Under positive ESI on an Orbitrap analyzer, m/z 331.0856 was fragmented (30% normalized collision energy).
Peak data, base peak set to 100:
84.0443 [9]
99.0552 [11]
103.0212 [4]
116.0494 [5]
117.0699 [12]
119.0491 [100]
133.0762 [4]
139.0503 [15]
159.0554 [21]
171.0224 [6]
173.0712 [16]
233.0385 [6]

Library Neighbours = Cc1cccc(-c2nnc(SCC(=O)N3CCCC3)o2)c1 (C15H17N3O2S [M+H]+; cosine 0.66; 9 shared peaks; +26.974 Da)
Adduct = [M+H]+
Neutral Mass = 330.0787
Formula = C15H14N4O3S
Fragments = 233.0385 C11H9N2O2S+; 171.0224 C6H7N2O2S+; 159.0554 C9H7N2O+; 139.0503 C6H7N2O2+; 133.0762 C8H9N2+; 99.0552 C4H7N2O+; 84.0443 C4H6NO+
Groups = amide, thioether, benzene ring
Smiles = Cc1cc(NC(=O)CSc2nnc(-c3ccccc3C)o2)no1
